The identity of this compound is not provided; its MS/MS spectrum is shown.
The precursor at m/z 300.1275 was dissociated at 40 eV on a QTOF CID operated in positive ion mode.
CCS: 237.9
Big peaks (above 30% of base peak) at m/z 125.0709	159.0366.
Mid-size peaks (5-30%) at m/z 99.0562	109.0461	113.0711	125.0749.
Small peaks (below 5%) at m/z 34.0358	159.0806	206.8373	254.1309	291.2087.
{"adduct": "[M+H]+", "formula": "C12H15F2N5O2", "smiles": "n1(C(F)F)nc(C(=O)N2CC(N3CCNC3=O)C2)cc1C"}
